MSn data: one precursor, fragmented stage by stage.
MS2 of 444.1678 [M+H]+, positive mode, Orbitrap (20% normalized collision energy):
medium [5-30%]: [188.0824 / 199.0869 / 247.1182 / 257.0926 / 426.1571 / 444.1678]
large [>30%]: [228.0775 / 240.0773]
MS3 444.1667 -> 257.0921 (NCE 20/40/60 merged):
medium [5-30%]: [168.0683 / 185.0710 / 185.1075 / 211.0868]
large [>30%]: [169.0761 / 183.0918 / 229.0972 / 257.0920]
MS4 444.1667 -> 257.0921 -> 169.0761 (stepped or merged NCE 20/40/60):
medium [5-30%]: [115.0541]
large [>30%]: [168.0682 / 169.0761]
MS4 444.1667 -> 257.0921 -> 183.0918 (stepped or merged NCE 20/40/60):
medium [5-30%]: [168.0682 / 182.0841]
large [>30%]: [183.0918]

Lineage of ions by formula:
C24H22N5O4+ -(C10H9N3O)-> C14H13N2O3+ -(C3H4O3)-> C11H9N2+
C24H22N5O4+ -(C10H9N3O)-> C14H13N2O3+ -(C2H2O3)-> C12H11N2+
formula: C24H21N5O4
class: Diazanaphthalenes / Benzodiazines
np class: Alkaloids > Anthranilic acid alkaloids
name: Cottoquinazoline F
smiles: CC1NC2N(C1=O)c1ccccc1C21CC2C(=O)N(C)C(O1)c1nc3ccccc3c(=O)n12
reported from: Aspergillus fischeri
